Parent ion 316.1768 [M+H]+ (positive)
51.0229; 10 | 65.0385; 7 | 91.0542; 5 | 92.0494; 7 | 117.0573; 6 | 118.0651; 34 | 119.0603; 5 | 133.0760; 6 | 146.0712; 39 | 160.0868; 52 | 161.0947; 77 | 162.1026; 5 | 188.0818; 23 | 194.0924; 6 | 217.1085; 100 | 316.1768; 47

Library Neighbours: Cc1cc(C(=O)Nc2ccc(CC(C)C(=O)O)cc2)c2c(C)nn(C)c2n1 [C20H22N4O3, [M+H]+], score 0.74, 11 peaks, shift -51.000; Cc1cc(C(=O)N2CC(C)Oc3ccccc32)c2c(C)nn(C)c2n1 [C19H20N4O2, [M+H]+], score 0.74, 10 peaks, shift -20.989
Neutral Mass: 315.1695
Formula: C16H21N5O2
Precursor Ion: C16H22N5O2+
Fragments: 217.1085 C11H13N4O+, 188.0818 C10H10N3O+, 161.0947 C9H11N3+, 160.0868 C9H10N3+, 146.0712 C8H8N3+
Rdbe: 9
Smiles: Cc1cc(C(=O)N2CC(=O)NCC2(C)C)c2c(C)nn(C)c2n1
Instrument: Orbitrap ID-X, MSn scans merged into one pseudo-MS2
Collision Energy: NCE 20/40/45/60 merged
